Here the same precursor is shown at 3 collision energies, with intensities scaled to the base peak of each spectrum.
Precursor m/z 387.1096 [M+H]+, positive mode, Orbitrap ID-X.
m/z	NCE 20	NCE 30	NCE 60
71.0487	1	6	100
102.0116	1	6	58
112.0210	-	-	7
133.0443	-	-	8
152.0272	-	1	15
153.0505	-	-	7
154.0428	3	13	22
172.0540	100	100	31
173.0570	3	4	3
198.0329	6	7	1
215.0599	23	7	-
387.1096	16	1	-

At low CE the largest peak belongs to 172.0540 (C6H10N3OS+); by high CE, 71.0487 (C4H7O+) is largest.
formula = C16H17F3N4O2S
smiles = CC(NC(=O)Nc1nnc(C2CCCO2)s1)c1cccc(C(F)(F)F)c1
name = 3-[5-(oxolan-2-yl)-1,3,4-thiadiazol-2-yl]-1-{1-[3-(trifluoromethyl)phenyl]ethyl}urea
